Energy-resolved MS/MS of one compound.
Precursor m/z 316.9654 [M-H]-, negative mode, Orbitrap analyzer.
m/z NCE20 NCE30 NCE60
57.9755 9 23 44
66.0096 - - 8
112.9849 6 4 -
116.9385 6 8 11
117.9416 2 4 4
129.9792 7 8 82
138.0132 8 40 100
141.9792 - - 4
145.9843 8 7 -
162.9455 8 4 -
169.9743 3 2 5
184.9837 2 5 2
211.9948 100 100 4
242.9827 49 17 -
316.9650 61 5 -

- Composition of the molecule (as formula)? C9H10N4OS4
- Structure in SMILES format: c1(C)csc(SCC(=O)Nc2nnc(SC)s2)n1
